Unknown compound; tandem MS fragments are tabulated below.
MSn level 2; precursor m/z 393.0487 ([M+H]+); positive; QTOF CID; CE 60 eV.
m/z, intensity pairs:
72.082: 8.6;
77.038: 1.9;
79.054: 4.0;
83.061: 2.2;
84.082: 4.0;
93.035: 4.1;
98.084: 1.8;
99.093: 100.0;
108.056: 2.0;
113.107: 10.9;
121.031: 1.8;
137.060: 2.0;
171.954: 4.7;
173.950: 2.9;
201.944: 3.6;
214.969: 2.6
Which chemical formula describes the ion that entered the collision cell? C14H22BrN2O4S+
Assign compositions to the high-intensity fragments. 113.107 C6H13N2+; 99.093 C5H11N2+; 84.082 C5H10N+; 79.054 C6H7+; 72.082 C4H10N+
m/z 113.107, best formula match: C6H13N2+
So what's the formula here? C14H21BrN2O4S
Proposed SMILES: O(C)c1cc(S(=O)(=O)N2CC(C)NC(C)C2)c(Br)cc1OC
